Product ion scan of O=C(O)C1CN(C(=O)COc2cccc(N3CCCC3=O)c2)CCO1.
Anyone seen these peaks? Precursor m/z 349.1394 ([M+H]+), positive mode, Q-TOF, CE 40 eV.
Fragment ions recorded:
69.034;0.232[C4H5O+] 86.060;0.351[C4H8NO+] 98.060;1.000[C5H8NO+] 116.071;0.133[C5H10NO2+] 122.060;0.762[C7H8NO+] 144.066;0.636[C6H10NO3+] 162.092;0.823[C10H12NO+] 177.079;0.100[C10H11NO2+] 178.088;0.141[C10H12NO2+] 190.087;0.985[C11H12NO2+] 218.080;0.251[C12H12NO3+] 303.133;0.116[C16H19N2O4+]
CCS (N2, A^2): 171.3
